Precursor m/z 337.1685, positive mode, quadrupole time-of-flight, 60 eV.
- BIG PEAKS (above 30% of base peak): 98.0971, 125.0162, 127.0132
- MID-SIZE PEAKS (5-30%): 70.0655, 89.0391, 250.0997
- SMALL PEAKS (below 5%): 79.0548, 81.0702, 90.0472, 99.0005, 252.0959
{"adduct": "[M+H]+", "formula": "C18H25ClN2O2", "smiles": "O=C(Cc1ccccc1Cl)N1CCCCC1CN1CCOCC1"}
